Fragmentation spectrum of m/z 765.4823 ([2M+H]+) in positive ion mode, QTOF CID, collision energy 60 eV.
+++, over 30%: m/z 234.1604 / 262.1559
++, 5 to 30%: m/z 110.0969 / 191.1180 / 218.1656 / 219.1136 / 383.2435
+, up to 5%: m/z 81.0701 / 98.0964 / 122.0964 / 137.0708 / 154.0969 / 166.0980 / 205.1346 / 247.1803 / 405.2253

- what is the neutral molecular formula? C22H30N4O2
- Putative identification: 3-cyano-N-({1-[(3,4-dimethylphenyl)carbamoyl]cyclopentyl}methyl)piperidine-3-carboxamide
- Connectivity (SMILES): Cc1ccc(NC(=O)C2(CNC(=O)C3(C#N)CCCNC3)CCCC2)cc1C
